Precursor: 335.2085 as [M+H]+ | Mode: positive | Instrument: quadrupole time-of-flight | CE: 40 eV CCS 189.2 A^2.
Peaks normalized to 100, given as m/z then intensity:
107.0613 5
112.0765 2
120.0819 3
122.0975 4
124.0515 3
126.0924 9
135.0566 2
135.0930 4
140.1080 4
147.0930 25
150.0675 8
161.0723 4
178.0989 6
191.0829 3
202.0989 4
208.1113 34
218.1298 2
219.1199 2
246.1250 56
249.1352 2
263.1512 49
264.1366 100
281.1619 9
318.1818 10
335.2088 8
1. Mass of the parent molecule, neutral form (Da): 334.2005
2. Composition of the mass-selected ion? C17H27N4O3+
3. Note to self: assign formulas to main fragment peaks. 318.1818 C17H24N3O3+, 264.1366 C13H18N3O3+, 263.1512 C13H19N4O2+, 246.1250 C13H16N3O2+, 147.0930 C9H11N2+
4. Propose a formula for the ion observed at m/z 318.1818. C17H24N3O3+
5. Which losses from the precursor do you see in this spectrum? H3N (ammonia) to 318.1818
6. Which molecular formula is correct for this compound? C17H26N4O3
7. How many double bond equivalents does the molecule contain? 7
8. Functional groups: amide, tertiary amine, piperidine, pyrazole
9. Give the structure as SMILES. NC(=O)c1cc2n(n1)CC1(CCN(CCOCC3CC3)CC1)OC2
